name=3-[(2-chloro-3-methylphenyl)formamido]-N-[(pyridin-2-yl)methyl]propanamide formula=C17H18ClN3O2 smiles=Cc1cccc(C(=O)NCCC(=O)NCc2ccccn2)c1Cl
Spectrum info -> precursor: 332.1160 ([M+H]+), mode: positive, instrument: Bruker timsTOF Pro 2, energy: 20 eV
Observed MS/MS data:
strong (>30%): 109.077 [C6H9N2+] 224.048 [C11H11ClNO2+] 332.116 [C17H19ClN3O2+]
medium (5-30%): 153.011 [C8H6ClO+] 163.087 [C9H11N2O+] 182.037 [C9H9ClNO+] 314.106 [C17H17ClN3O+]
weak (<5%): 92.050 [C6H6N+] 145.076 [C9H9N2+]
